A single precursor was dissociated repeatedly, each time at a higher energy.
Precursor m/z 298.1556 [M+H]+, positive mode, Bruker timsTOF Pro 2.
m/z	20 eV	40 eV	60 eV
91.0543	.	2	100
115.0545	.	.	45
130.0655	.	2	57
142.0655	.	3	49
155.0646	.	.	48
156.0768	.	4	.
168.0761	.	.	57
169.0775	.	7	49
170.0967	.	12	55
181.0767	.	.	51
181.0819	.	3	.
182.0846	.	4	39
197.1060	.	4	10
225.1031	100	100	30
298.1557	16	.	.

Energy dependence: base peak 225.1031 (C14H13N2O+) at low CE -> 91.0543 (C7H7+) at high CE.
fragments: 225.1031 C14H13N2O+; 197.1060 C13H13N2+; 182.0846 C12H10N2+; 181.0767 C12H9N2+; 169.0775 C11H9N2+; 91.0543 C7H7+
formula: C17H19N3O2
smiles: Cc1ccccc1-n1nc(C(=O)N2CCOC2)c2c1CCC2
